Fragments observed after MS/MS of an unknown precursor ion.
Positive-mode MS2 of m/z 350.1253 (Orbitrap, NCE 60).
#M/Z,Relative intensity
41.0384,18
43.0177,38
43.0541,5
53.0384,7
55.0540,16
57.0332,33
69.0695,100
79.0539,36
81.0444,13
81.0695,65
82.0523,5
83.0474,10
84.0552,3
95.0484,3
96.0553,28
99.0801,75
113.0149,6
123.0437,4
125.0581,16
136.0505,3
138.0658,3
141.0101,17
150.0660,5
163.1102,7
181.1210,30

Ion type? [M+H]+. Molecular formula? C17H20ClN3O3. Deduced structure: O=C(COc1ccc(Cl)cc1)Nc1cnn(CC2CCOCC2)c1.
